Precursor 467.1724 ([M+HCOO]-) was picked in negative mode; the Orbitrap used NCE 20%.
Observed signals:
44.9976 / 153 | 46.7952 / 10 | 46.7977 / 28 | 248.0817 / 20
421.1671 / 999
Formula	C26H22N4O2
Class	Organoheterocyclic compounds / Quinolines and derivatives
Name	N-[2-(5-METHOXY-1H-INDOL-3-YL)ETHYL]-2-(PYRIDIN-2-YL)QUINOLINE-4-CARBOXAMIDE
Smiles	COc1ccc2[nH]cc(CCNC(=O)c3cc(-c4ccccn4)nc4ccccc34)c2c1
